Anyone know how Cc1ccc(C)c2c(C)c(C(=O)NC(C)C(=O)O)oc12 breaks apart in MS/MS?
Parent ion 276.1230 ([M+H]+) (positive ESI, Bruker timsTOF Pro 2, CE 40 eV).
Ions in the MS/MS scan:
(91.055,138)
(115.055,60)
(116.063,148)
(128.063,24)
(129.071,50)
(131.086,362)
(159.081,40)
(187.076,1000)
